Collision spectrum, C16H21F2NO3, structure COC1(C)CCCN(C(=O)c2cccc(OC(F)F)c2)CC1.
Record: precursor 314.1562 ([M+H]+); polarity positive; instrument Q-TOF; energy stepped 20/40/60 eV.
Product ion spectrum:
Strong (>30%) | 171.0263 282.1308
Medium (5-30%) | 95.0296 95.0860 143.0309
Weak (<5%) | 75.0230 92.0259 115.0359
CCS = 167.9
